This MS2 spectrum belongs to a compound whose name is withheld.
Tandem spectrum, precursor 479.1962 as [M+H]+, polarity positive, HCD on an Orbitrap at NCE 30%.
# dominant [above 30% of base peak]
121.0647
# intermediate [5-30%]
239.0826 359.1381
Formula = C30H26N2O4
Smiles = c1cc(CCNc2ccc(NCCc3ccc(O)cc3)c3c2C(=O)c2ccccc2C3=O)ccc1O
